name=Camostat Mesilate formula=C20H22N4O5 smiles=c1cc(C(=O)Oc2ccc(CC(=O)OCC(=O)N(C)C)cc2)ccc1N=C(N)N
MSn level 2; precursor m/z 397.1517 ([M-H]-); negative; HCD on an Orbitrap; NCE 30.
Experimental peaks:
(294.0877, 8) [C16H12N3O3-]|(252.0657, 7)|(236.0918, 100) [C12H14NO4-]|(192.1022, 2) [C11H14NO2-]|(133.0287, 10)|(106.0417, 9)|(86.0604, 8)
